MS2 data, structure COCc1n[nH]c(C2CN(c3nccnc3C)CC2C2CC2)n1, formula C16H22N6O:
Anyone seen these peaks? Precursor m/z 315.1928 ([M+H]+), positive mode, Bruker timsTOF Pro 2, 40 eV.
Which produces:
162.1030:100[C9H12N3+] 160.0875:95[C9H10N3+] 122.0718:81[C6H8N3+] 202.1345:73[C12H16N3+] 134.0717:43[C7H8N3+] 93.0455:39[C5H5N2+] 147.0795:36 174.1029:30[C10H12N3+] 200.1186:27[C12H14N3+] 172.0869:20[C10H10N3+] 91.0550:19[C7H7+] 229.1448:19 146.0717:17[C8H8N3+] 186.1029:16[C11H12N3+] 214.1343:14 79.0547:14[C6H7+] 92.0498:14 120.0570:14[C6H6N3+] 95.0612:12[C5H7N2+]
CCS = 173.4
